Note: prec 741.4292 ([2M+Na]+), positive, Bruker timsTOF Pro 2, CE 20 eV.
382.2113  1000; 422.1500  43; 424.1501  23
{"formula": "C20H29N3O3", "rdbe": "8"}
